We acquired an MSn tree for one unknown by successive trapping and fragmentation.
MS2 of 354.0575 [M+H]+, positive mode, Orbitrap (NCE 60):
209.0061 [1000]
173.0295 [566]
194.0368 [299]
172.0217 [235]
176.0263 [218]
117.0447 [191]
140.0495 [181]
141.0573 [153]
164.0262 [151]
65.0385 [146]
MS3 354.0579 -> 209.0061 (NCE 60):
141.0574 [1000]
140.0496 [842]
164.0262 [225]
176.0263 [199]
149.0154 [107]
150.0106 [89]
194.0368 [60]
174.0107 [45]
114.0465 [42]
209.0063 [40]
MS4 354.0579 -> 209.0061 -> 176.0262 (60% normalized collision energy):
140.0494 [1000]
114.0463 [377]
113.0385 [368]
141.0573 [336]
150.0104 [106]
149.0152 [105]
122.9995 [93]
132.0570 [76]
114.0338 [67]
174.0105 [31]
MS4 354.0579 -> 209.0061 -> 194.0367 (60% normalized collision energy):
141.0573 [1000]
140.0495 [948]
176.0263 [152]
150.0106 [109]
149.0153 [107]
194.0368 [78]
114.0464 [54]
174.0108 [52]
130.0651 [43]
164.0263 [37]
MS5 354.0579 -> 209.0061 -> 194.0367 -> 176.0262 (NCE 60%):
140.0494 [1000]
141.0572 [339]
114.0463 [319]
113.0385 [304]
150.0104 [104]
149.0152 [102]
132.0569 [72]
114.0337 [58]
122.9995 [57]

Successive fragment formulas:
C17H13ClN5S+ -(C7H5N4)-> C10H8ClNS+ -(HS)-> C10H7ClN+
FORMULA	C17H12ClN5S
SMILES	Cc1cc(Sc2nnnn2-c2ccccc2)nc2ccc(Cl)cc12
